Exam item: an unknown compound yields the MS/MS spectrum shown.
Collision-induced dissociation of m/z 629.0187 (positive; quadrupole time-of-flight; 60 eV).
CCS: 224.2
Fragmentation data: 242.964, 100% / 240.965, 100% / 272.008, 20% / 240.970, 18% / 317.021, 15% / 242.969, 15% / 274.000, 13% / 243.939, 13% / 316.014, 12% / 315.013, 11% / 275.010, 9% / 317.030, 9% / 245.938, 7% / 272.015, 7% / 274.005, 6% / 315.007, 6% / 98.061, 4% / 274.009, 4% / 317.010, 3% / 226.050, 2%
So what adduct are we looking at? [2M+H]+. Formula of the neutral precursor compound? C12H12BrFN2O2. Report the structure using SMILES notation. c12c(F)cc(Br)cc1C1CC(C)(O2)N(C)C(=O)N1.
